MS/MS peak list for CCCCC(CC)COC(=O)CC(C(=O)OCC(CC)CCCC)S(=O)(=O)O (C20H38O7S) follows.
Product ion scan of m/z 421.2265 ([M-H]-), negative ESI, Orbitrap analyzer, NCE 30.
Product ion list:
5–30 %	44.998 [CHO2-], 421.226 [C20H37O7S-]
> 30 %	80.965 [HO3S-]
